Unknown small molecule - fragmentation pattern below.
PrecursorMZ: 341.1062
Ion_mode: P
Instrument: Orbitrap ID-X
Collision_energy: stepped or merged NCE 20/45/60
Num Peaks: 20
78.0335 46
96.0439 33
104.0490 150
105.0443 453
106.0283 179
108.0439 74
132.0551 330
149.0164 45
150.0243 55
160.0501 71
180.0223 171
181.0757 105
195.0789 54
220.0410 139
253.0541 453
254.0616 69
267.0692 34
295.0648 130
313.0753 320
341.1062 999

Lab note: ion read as [M+H]+, so M = 341.1062 - 1.0073 = 340.0989 Da.
43 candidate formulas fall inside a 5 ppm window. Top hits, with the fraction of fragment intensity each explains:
C17H16N4O2S -1.4 ppm, 100%
C14H14F2N4O4 +1.8 ppm, 86%
C10H13FN10OS +3.1 ppm, 89%
C14H17FN4O3S -4.8 ppm, 96%
C17H16N4O2S was retained as the molecular formula: -1.4 ppm, RDBE 12, best fragment agreement.
So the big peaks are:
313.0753 C15H13N4O2S+, loss of ethylene (C2H4)
295.0648 C15H11N4OS+, loss of ethanol (C2H6O)
267.0692 C14H11N4S+, loss of C3H6O2
253.0541 C13H9N4S+, loss of C4H8O2
78.0335 C5H4N+, loss of C12H13N3O2S
Which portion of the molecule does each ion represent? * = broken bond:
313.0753 *OC(=O)CSc1nnc(-c2cccnc2)n1-c1ccccc1
295.0648 *C(=O)CSc1nnc(-c2cccnc2)n1-c1ccccc1
267.0692 *CSc1nnc(-c2cccnc2)n1-c1ccccc1
253.0541 *Sc1nnc(-c2cccnc2)n1-c1ccccc1
ID: O=C(CSc1nnc(-c2cccnc2)n1-c1ccccc1)OCC  FORMULA: C17H16N4O2S
